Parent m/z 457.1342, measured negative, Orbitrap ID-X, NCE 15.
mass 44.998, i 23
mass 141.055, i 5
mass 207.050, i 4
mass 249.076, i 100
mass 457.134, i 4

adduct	[M+HCOO]-
formula	C19H24O10
smiles	COc1cc(C)c2c(OC)c(C)c(=O)oc2c1OC1OC(CO)C(O)C(O)C1O
